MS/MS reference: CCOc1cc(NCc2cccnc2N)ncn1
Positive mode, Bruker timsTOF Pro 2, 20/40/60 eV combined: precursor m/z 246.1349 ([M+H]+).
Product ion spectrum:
+++ >30% | 80.050 [C5H6N+]	107.061 [C6H7N2+]
++ 5-30% | 112.051 [C4H6N3O+]	140.083 [C6H10N3O+]	246.135 [C12H16N5O+]
+ <5% | 78.035 [C5H4N+]
